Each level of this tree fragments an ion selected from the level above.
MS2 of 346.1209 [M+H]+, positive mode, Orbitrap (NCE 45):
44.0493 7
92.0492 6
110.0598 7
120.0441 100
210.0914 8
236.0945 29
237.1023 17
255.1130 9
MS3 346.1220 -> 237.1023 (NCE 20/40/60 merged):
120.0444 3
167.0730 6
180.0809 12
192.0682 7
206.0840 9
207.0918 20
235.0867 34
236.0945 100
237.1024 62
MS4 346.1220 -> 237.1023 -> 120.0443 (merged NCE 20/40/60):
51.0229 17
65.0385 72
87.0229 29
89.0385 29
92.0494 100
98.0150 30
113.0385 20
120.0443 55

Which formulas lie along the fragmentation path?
C17H20N3O3S+ -(C2H7NO2S)-> C15H13N2O+ -(C8H7N)-> C7H6NO+
Formula: C17H19N3O3S
Smiles: Cc1ccc(C(=O)N2CCc3ccc(S(=O)(=O)N(C)C)cc32)cn1
